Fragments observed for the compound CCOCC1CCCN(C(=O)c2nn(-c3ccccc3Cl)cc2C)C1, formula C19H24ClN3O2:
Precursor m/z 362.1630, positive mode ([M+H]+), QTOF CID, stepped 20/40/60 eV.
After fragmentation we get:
MZ, intensity (%)
362.163, 45
316.122, 8
219.033, 100
155.061, 18
138.011, 4
111.001, 3
